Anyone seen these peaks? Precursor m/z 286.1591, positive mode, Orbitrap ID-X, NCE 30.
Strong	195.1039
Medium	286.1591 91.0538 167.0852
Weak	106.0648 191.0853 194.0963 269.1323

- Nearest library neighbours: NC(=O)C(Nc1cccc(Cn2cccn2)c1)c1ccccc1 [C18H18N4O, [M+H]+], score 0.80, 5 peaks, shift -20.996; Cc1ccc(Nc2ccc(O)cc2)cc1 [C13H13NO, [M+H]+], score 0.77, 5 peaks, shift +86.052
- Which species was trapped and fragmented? [M+H-H2O]+
- Candidate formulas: C21H21NO (+0.2 ppm), C13H22F5NO (+0.8 ppm), C11H19F2N7O (+1.6 ppm), C13H25N3O3S (+2.4 ppm); 10 CHNOPSFCl formulas within 5 ppm
- Molecular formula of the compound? C21H21NO
- Major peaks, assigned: 195.1039 C14H13N+; 167.0852 C13H11+; 91.0538 C7H7+
- Does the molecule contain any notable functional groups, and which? alcohol; primary amine; benzene ring
- Connectivity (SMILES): NC(Cc1ccccc1)C(O)(c1ccccc1)c1ccccc1
